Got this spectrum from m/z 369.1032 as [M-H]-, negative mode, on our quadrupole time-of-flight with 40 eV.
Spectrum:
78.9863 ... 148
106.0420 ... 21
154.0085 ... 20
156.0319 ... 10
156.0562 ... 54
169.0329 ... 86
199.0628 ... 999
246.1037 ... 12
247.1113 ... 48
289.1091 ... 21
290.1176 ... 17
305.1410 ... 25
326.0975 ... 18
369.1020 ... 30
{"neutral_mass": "370.1100", "precursor_ion": "C18H17N4O3S-", "formula": "C18H18N4O3S", "groups": "amide; sulfone; benzene ring", "name": "5-methanesulfonyl-2-methyl-N-[3-(5-methyl-1H-1,2,4-triazol-3-yl)phenyl]benzamide", "smiles": "Cc1nc(-c2cccc(NC(=O)c3cc(S(C)(=O)=O)ccc3C)c2)n[nH]1"}
